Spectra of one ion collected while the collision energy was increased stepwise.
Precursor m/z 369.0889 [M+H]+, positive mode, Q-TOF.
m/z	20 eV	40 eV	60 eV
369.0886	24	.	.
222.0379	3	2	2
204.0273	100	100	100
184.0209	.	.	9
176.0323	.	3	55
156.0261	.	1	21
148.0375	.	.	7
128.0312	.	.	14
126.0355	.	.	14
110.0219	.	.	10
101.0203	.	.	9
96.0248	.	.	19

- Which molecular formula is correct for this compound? C17H15F3N2O2S
- Propose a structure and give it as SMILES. C(F)(F)(F)Cn1cccc(C(=O)N2CC(C)Sc3ccccc32)c1=O
